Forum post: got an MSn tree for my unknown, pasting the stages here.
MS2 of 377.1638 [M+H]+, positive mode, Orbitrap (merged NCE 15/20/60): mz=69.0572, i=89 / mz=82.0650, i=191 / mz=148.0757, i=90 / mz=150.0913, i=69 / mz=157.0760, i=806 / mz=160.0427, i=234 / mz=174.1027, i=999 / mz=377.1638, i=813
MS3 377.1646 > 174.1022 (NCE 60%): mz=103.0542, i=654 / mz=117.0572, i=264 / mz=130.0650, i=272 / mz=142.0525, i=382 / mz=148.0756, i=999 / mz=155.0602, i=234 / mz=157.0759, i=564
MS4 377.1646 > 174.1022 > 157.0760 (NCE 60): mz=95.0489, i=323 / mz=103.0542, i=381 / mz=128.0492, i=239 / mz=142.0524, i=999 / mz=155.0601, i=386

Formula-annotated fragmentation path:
C18H25N4O3S+ -(C8H13NO3S)-> C10H12N3+ -(H3N)-> C10H9N2+
FORMULA: C18H24N4O3S
SMILES: C1(Cc2nc(-c3nccc4c3CCCC4)no2)CCN(S(C)(=O)=O)CC1
